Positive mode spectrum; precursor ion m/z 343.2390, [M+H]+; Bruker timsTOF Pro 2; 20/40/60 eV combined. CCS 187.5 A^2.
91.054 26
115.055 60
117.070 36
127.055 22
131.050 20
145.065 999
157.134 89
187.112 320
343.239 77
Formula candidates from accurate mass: C21H30N2O2 (+2.9 ppm), C11H28F2N8O2 (+4.1 ppm), C14H27FN8O (+7.4 ppm), C18H31F5 (-8.4 ppm); 20 CHNOPSFCl formulas within 10 ppm
Molecular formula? C21H30N2O2
Main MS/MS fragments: 187.112 C13H15O+; 157.134 C8H17N2O+; 145.065 C10H9O+
Identify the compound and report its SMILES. CCCCc1oc2ccccc2c1CN1CCC(N(C)C(C)=O)CC1
